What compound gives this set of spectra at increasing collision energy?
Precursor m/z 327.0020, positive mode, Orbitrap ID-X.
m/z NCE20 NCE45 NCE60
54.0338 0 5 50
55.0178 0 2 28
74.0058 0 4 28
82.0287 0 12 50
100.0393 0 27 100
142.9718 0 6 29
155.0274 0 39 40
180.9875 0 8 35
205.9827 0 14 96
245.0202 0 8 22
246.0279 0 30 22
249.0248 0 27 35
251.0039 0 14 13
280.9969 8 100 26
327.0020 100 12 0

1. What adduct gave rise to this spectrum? [M+H]+
2. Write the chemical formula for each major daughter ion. 280.9969 C12H10ClN2S2+; 251.0039 C11H8ClN2OS+; 246.0279 C12H10N2S2+; 245.0202 C12H9N2S2+; 205.9827 C10H5ClNS+; 155.0274 C6H7N2OS+; 142.9718 C6H4ClS+
3. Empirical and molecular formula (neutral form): C13H11ClN2O2S2
4. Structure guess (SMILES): CSc1ncc(CC(=O)O)c(Sc2ccc(Cl)cc2)n1
